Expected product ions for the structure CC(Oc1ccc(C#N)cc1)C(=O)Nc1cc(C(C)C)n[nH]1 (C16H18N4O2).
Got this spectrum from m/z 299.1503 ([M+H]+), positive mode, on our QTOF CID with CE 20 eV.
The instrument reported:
• m/z = 110.0717 rel_int = 23 ion = C5H8N3+
• m/z = 125.0953 rel_int = 263
• m/z = 126.1029 rel_int = 128 ion = C6H12N3+
• m/z = 136.0871 rel_int = 23 ion = C7H10N3+
• m/z = 138.0667 rel_int = 27 ion = C6H8N3O+
• m/z = 146.0600 rel_int = 48 ion = C9H8NO+
• m/z = 152.1189 rel_int = 379 ion = C8H14N3+
• m/z = 162.1028 rel_int = 22 ion = C9H12N3+
• m/z = 180.1138 rel_int = 283 ion = C9H14N3O+
• m/z = 181.1214 rel_int = 569
• m/z = 281.1391 rel_int = 67 ion = C16H17N4O+
• m/z = 299.1509 rel_int = 999 ion = C16H19N4O2+
